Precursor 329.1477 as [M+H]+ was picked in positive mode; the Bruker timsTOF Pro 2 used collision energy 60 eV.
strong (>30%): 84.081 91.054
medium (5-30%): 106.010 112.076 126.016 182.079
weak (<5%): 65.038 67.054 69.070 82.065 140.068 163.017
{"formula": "C16H19F3N2O2", "smiles": "O=C(NCC(F)(F)F)C1CCCN(C(=O)Cc2ccccc2)C1", "name": "1-(2-phenylacetyl)-N-(2,2,2-trifluoroethyl)piperidine-3-carboxamide"}
